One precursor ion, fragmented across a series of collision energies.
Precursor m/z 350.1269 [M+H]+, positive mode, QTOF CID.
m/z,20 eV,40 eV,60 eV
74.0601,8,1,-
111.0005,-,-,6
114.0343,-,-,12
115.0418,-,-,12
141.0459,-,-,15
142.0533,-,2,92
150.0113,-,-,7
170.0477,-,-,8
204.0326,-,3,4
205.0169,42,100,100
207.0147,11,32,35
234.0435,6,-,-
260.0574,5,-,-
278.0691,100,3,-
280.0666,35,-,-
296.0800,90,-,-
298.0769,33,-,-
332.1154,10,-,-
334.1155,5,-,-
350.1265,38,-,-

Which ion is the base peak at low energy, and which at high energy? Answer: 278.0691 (C13H13ClN3O2+) and 205.0169 (C10H6ClN2O+), respectively.
What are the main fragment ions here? 332.1154 C17H19ClN3O2+; 296.0800 C13H15ClN3O3+; 278.0691 C13H13ClN3O2+; 205.0169 C10H6ClN2O+; 142.0533 C9H6N2+
So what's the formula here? C17H20ClN3O3
Which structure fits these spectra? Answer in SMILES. O=C(NCC(O)COCC1CC1)c1ccn(-c2cccc(Cl)c2)n1
